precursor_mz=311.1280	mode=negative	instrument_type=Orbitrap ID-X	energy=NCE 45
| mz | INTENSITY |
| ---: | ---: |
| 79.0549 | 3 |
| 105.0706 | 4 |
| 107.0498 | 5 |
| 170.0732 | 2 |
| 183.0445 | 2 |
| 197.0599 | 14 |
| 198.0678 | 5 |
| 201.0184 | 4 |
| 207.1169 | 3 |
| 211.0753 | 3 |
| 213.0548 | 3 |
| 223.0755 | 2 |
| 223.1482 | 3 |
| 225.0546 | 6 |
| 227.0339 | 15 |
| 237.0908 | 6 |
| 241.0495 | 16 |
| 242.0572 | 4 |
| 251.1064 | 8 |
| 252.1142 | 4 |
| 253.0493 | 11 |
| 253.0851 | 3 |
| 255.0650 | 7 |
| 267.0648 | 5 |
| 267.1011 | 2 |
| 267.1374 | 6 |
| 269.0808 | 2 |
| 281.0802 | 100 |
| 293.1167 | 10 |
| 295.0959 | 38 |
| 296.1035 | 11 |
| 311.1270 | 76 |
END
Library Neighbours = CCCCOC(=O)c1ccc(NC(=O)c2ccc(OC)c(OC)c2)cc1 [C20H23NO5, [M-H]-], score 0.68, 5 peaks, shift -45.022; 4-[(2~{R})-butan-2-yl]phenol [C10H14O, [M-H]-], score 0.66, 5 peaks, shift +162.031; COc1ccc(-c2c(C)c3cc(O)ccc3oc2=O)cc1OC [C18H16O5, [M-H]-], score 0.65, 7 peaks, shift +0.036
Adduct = [M-H]-
Formula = C19H20O4
Precursor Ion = C19H19O4-
Fragments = 295.0959 C18H15O4-, 281.0802 C17H13O4-, 241.0495 C14H9O4-
Class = Phenylpropanoids and polyketides > Coumarins and derivatives > Pyranocoumarins
Groups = phenol, benzene ring
Smiles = c12c(c(O)c3ccc(=O)oc3c1C(C)(C)C=C)C=CC(C)(C)O2
Name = nor-Dentatin
Reported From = Clausena excavata, Citrus trifoliata, among others
